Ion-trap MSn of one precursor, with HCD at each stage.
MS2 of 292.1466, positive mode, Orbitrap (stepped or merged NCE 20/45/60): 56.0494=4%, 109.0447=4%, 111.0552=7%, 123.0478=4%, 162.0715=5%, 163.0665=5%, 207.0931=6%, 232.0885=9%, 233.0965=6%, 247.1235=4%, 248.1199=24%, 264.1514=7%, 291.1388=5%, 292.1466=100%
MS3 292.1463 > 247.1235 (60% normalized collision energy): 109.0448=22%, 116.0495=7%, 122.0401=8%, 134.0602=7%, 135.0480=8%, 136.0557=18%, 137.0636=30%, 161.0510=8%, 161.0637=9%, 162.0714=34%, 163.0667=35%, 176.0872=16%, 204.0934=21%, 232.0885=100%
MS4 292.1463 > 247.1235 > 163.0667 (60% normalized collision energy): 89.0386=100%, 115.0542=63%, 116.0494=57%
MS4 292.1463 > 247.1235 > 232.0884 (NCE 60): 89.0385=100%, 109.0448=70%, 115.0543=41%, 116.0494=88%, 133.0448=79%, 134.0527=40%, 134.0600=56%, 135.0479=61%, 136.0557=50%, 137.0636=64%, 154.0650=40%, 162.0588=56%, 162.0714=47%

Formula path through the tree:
C15H19FN3O2+ -(CH3NO)-> C14H16FN2O+ -(C5H8O)-> C9H8FN2+
{"adduct": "[M+H]+", "formula": "C15H18FN3O2", "smiles": "CC1CC(=O)NN=C1c1ccc(N2CCOCC2)c(F)c1"}
